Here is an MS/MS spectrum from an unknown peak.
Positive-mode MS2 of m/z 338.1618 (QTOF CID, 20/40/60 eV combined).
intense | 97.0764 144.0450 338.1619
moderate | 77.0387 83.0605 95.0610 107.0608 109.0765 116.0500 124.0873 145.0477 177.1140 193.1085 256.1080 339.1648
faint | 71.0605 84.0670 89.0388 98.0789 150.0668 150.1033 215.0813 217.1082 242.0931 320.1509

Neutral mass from [M+H]+: 338.1618 - 1.0073 = 337.1545 Da.
Formula: C18H19N5O2, +1.9 ppm, RDBE 12 (one of 38 candidates at 10 ppm).
What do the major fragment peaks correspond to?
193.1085 C9H13N4O+, loss of C9H7NO
177.1140 C9H13N4+, loss of C9H7NO2
144.0450 C9H6NO+, loss of C9H14N4O
116.0500 C8H6N+, loss of C10H14N4O2
109.0765 C6H9N2+, loss of C12H11N3O2
97.0764 C5H9N2+, loss of C13H11N3O2
95.0610 C5H7N2+, loss of C13H13N3O2
83.0605 C4H7N2+, loss of C14H13N3O2
77.0387 C6H5+, loss of C12H15N5O2; phenyl
Substructures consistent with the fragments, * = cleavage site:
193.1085 *C(=O)N1CCNCC1c1nccn1C
144.0450 *c1cc(-c2ccccc2)no1
109.0765 *CC(*)c1nccn1C
97.0764 *C(*)c1nccn1C
The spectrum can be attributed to 2-(1-methyl-1H-imidazol-2-yl)-1-(3-phenyl-1,2-oxazole-5-carbonyl)piperazine, C18H19N5O2, Cn1ccnc1C1CNCCN1C(=O)c1cc(-c2ccccc2)no1.
